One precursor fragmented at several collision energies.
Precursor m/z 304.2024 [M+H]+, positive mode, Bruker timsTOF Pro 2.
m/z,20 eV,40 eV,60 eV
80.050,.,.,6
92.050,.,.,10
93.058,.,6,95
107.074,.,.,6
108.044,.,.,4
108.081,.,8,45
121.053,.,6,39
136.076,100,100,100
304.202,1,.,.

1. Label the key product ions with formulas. 136.076 C8H10NO+, 121.053 C7H7NO+, 108.081 C7H10N+, 93.058 C6H7N+, 92.050 C6H6N+
2. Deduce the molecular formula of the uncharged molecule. C17H25N3O2
3. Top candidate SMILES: CCc1c(C(=O)N2CCC(N3CCCC3=O)CC2)ccn1C
